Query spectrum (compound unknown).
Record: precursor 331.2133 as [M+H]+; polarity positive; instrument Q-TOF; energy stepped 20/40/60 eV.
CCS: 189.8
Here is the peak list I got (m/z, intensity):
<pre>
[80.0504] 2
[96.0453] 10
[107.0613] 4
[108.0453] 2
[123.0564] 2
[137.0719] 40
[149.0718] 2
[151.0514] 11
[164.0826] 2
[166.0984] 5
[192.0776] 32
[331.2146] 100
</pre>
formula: C18H26N4O2
smiles: COc1ncnc2c1CN(C(=O)NC1CC1C1CCCCC1)CC2
